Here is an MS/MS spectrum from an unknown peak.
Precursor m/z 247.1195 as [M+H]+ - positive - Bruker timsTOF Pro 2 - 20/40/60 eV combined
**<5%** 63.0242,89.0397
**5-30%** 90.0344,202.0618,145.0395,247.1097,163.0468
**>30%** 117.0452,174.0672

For [M+H]+ the neutral molecule weighs 247.1195 - 1.0073 = 246.1122.
Formula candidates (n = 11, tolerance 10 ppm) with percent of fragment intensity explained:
C12H14N4O2 +2.2 ppm, 98%
C10H19N2O3P -4.5 ppm, 43%
C7H15ClN8 +5.7 ppm, 43%
C7H14F4N4O +7.5 ppm, 48%
Going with C12H14N4O2 here - most fragments fit it, +2.2 ppm off, RDBE 8.
Fragment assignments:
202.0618 C10H8N3O2+, loss of dimethylamine or ethylamine (C2H7N)
174.0672 C9H8N3O+, loss of C3H7NO
145.0395 C8H5N2O+, loss of C4H10N2O
117.0452 C7H5N2+, loss of C5H10N2O2
90.0344 C6H4N+, loss of C6H11N3O2
Rough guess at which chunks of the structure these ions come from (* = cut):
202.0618 *C(=O)CNC(=O)c1ccc(C#N)c(C)n1
174.0672 *CNC(=O)c1ccc(C#N)c(C)n1
145.0395 *C(=O)c1ccc(C#N)c(C)n1
117.0452 *c1ccc(C#N)c(C)n1
Answer: C12H14N4O2, CCNC(=O)CNC(=O)c1ccc(C#N)c(C)n1
